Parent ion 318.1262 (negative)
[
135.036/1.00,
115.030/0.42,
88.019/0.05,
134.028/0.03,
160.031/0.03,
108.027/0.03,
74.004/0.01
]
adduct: [M-H]-
candidate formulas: C17H22NO3P (-0.8 ppm), C16H18FN3O3 (+0.8 ppm), C9H24ClFN5O2P (-1.7 ppm), C12H17N9S (+2.2 ppm), C10H23ClFN3O5 (+7.7 ppm); 44 CHNOPSFCl formulas within 10 ppm
formula: C16H18FN3O3
precursor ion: C16H17FN3O3-
fragments: 135.036 C7H4FN2-; 134.028 C7H3FN2-; 115.030 C7H3N2-
smiles: CCOC(=O)C1CCCN(C(=O)c2c(F)ccc3[nH]cnc23)C1
instrument: Bruker timsTOF Pro 2
collision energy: 60 eV
ccs: 171.6
